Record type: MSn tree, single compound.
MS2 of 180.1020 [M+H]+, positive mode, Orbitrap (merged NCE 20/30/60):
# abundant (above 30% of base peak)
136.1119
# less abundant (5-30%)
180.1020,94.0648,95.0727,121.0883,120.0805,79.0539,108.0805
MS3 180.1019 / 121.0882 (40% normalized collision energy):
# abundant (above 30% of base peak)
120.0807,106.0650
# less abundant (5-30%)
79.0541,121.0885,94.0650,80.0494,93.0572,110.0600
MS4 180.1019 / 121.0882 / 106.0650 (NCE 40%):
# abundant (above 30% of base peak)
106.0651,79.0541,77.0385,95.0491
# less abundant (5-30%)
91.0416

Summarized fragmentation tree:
C10H14NO2+, minus C2H3O2 gives C8H11N+, minus CH3 gives C7H8N+
formula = C10H13NO2
smiles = Cc1cc(C(=O)O)c(C)n1C1CC1
